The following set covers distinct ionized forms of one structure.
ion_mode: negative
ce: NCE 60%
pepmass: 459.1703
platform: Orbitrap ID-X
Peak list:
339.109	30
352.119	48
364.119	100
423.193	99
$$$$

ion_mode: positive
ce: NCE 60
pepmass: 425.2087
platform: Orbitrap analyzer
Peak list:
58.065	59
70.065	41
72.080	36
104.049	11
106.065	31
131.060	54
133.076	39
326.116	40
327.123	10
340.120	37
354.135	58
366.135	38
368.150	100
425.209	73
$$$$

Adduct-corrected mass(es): 424.2009 from 459.1703 as [M+Cl]-; 424.2014 from 425.2087 as [M+H]+.
1. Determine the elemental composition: C25H24N6O
2. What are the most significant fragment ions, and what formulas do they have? from the [M+Cl]- precursor, 423.193 C25H23N6O-, 364.119 C22H14N5O-, 352.119 C21H14N5O-
3. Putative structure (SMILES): c1(-c2cccc(O)c2)nc2ccc(-c3nc4ccc(N5CCN(C)CC5)cc4[nH]3)cc2[nH]1
4. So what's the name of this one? meta-Hoechst
